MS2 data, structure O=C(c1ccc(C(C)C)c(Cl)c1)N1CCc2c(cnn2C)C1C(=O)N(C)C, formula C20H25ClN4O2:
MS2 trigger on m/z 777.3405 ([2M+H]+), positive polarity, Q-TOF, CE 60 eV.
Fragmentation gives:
strong (>30%): 181.042 [C10H10ClO+] 316.122 [C17H19ClN3O+]
medium (5-30%): 164.119 [C9H14N3+] 344.116 [C18H19ClN3O2+]
Ion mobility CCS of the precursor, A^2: 282.4
